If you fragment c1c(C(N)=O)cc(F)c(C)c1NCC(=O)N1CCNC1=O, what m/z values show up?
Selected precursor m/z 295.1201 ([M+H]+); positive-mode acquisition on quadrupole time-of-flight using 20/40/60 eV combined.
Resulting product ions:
intense (above 30% of base peak): 164.0513 [C9H7FNO+] 192.0461 [C10H7FNO2+] 278.0937 [C13H13FN3O3+] | moderate (5-30%): 87.0557 [C3H7N2O+] 109.0454 [C7H6F+] 134.0407 [C8H5FN+] 136.0572 [C8H7FN+] 250.0994 [C12H13FN3O2+]
